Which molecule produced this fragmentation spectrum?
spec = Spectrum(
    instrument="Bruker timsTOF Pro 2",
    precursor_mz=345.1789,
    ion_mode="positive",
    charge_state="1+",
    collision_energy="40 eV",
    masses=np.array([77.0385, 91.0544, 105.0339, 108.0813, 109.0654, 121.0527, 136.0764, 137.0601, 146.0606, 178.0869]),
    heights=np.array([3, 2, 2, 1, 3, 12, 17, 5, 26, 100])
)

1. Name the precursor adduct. [M+H]+
2. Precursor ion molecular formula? C17H24F3N2O2+
3. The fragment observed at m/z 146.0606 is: C9H8NO+
4. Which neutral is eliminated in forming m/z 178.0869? C7H12F3N
5. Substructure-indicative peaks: 91.0544 = benzyl/tropylium, 77.0385 = phenyl
6. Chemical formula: C17H23F3N2O2
7. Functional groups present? amide; methoxy; secondary amine; benzene ring; trifluoromethyl
8. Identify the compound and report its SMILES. C1C(NCc2ccc(OC)c(NC(C)=O)c2)CCCC1C(F)(F)F
